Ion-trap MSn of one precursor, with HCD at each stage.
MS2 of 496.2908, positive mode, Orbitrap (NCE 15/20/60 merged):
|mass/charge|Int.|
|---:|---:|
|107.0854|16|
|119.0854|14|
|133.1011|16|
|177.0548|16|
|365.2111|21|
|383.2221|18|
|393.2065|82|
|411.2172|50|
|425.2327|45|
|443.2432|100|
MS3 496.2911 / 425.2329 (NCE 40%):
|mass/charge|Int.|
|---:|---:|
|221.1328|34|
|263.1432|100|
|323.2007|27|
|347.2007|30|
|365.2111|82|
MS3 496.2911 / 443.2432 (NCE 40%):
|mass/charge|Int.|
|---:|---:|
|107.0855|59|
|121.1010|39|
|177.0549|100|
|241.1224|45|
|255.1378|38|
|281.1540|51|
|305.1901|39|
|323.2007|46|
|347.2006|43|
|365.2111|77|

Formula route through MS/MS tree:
C26H42NO8+, minus H9NO3 gives C26H33O5+
C26H42NO8+, minus H7NO2 gives C26H35O6+
{"adduct": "[M+NH4]+", "formula": "C26H38O8", "smiles": "C=C1CC2C(C)(CCC(=O)O)C(C(C)(C)O)CCC2(C)C2(C(=O)OC)C(=O)C(C)(O)C(=O)C12C"}
